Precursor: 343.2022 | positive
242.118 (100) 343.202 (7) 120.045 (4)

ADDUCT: [M+H]+
FORMULA: C20H26N2O3
FRAGMENTS: 242.118 C15H16NO2+; 120.045 C7H6NO+
SMILES: O=C(CC1=CCCCC1)Nc1ccc(C(=O)NC2CCOCC2)cc1
INSTRUMENT: Bruker timsTOF Pro 2
COLLISION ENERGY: 20 eV
CCS: 197.1
